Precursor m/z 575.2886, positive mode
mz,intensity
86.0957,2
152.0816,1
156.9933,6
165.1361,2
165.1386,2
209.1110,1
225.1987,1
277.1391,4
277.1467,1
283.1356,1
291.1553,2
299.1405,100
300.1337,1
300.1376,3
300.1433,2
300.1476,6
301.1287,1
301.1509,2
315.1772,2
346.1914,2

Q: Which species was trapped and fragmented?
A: [2M+Na]+
Q: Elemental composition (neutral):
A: C12H24N2O3S
Q: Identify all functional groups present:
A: amide, sulfone, tertiary amine, piperazine
Q: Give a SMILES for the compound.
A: CCS(=O)(=O)CC(=O)N1CCN(C)CC1C(C)C
Q: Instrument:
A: Bruker timsTOF Pro 2
Q: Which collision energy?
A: stepped 20/40/60 eV
Q: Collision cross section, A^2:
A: 239.5
